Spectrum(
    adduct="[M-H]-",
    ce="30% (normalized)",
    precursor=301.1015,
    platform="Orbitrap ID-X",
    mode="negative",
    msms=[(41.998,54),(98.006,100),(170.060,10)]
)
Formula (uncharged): C16H18N2O2S
Annotation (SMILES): COC1(CNC(=O)Nc2cccs2)Cc2ccccc2C1
